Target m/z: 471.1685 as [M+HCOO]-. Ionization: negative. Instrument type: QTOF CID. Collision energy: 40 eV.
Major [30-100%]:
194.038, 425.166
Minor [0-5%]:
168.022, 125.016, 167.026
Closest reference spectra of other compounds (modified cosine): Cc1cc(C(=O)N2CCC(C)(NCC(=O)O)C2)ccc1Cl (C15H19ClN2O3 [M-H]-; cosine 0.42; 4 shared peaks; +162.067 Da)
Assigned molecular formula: C24H27ClN2O3
Main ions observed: 425.166 C24H26ClN2O3-, 194.038 C10H9ClNO-, 168.022 C8H7ClNO-
Which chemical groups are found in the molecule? amide, methoxy, benzene ring, pyrrolidine, aryl chloride
SMILES: C1C(NC(=O)c2ccc(C)c(Cl)c2)CC12CCN(C(=O)c1ccc(COC)cc1)C2
